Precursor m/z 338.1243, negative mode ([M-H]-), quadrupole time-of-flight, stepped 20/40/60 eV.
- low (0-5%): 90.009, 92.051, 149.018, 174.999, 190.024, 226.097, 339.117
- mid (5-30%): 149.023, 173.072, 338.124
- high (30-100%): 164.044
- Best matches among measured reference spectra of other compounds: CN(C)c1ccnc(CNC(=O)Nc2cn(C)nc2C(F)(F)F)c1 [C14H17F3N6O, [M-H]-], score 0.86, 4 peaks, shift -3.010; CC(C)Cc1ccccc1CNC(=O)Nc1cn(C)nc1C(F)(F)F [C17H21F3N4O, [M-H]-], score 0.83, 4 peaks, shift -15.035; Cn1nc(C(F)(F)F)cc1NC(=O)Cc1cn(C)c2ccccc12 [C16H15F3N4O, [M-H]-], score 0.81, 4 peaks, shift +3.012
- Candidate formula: C15H16F3N5O
- Assign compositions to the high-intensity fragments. 173.072 C10H9N2O-; 164.044 C5H5F3N3-
- Annotation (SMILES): Cn1cc(NC(=O)NC2CCCc3cccnc32)c(C(F)(F)F)n1
- Name: 3-[1-methyl-3-(trifluoromethyl)-1H-pyrazol-4-yl]-1-[(8S)-5,6,7,8-tetrahydroquinolin-8-yl]urea
